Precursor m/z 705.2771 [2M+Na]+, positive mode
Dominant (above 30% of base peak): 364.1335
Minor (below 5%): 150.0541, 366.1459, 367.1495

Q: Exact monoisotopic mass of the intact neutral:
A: 341.1439
Q: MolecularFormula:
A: C17H21F2NO4
Q: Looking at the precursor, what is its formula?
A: C34H42F4N2NaO8+
Q: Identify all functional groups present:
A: carboxylic acid; amide; benzene ring; piperidine; aryl fluoride
Q: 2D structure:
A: CC(C)C(Oc1ccc(F)cc1F)C(=O)N1CCC(C(=O)O)CC1
Q: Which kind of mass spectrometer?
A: Bruker timsTOF Pro 2
Q: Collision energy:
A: 40 eV
Q: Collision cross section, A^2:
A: 258.1
